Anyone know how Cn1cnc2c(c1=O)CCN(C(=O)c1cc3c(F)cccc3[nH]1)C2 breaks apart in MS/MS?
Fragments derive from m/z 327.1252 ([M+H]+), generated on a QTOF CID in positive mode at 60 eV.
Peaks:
> 30 %: 134.0406 / 107.0297 / 92.0497 / 80.0496 / 65.0387. 5–30 %: 162.0355 / 149.0712 / 137.0717 / 130.0657 / 108.0449 / 96.0445 / 94.0656.
